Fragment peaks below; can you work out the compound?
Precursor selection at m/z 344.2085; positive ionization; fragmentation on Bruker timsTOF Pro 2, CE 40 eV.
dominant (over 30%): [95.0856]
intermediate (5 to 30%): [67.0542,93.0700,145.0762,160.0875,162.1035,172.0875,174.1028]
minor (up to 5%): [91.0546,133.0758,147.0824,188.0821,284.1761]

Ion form [M+H]+; neutral M computed as 344.2085 - 1.0073 = 343.2012.
10 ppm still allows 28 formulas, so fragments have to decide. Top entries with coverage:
C9H27FN9O2P +0.8 ppm, 88%
C18H25N5O2 +1.2 ppm, 98%
C16H24F3N5 +8.3 ppm, 91%
C18H30FNO2S +9.0 ppm, 85%
C13H23F2N9 -9.4 ppm, 92%
Looks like C18H25N5O2 is the answer: fragments fit, +1.2 ppm, RDBE 9.
Peak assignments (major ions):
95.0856 C7H11+, loss of C11H15N5O2
93.0700 C7H9+, loss of C11H17N5O2
67.0542 C5H7+, loss of C13H19N5O2
Which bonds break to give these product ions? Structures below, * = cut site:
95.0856 *CCC1(*)CCCC1
67.0542 *C1(*)CCCC1
The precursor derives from 1-(2-methoxyethyl)-N-[4-methyl-3-(5-methyl-1H-1,2,3,4-tetrazol-1-yl)phenyl]cyclopentane-1-carboxamide (C18H25N5O2), SMILES COCCC1(C(=O)Nc2ccc(C)c(-n3nnnc3C)c2)CCCC1.
